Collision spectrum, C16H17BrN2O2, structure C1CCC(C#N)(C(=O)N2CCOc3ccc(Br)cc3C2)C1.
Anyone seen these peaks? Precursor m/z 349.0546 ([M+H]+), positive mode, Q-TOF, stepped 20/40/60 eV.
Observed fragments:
67.0544; 12,
94.0651; 10,
123.0559; 3,
138.0915; 4,
165.1029; 100
